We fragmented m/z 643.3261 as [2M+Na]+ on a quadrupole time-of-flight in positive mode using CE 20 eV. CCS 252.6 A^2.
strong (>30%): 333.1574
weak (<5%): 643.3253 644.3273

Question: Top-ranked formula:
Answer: C19H22N2O2
Question: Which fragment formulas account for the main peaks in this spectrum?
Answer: 333.1574 C19H22N2NaO2+
Question: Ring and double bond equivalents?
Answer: 10
